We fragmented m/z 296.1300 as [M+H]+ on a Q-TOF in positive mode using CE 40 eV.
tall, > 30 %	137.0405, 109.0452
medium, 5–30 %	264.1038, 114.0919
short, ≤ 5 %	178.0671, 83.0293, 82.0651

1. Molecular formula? C15H18FNO4
2. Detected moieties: carboxylic acid; amide; methoxy; benzene ring; pyrrolidine; aryl fluoride
3. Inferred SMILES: COCC1(C(=O)O)CCCN1C(=O)c1cc(F)ccc1C
